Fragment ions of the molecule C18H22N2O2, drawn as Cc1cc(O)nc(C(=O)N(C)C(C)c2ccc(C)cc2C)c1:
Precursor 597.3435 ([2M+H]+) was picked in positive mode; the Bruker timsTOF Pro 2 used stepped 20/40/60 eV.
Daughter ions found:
tall: 167.082 [C8H11N2O2+]	133.102 [C10H13+] | medium: 149.072 [C8H9N2O+]	136.040 [C7H6NO2+] | short: 108.045 [C6H6NO+]
Collision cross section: 249.3
